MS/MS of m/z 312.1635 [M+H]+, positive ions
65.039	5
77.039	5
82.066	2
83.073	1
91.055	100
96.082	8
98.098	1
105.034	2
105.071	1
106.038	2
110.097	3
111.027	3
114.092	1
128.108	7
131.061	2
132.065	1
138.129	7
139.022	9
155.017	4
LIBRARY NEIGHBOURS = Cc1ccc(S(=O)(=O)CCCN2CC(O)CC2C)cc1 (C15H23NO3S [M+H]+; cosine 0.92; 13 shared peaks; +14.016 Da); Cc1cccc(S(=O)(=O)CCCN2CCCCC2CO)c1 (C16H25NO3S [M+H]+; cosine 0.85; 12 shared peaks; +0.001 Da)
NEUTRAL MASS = 311.1555
FORMULA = C16H25NO3S
FRAGMENTS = 155.017 C7H7O2S+, 139.022 C7H7OS+, 138.129 C9H16N+, 128.108 C7H14NO+, 96.082 C6H10N+, 91.055 C7H7+, 77.039 C6H5+, 65.039 C5H5+
DIAGNOSTIC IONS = 77.039 = phenyl
GROUPS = sulfone, alcohol, tertiary amine, benzene ring, piperidine
SMILES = Cc1ccc(S(=O)(=O)CCCN2CCC(C)C(O)C2)cc1
NAME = 4-methyl-1-[3-(4-methylbenzenesulfonyl)propyl]piperidin-3-ol
INSTRUMENT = Bruker timsTOF Pro 2
COLLISION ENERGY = 60 eV
CCS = 172.5
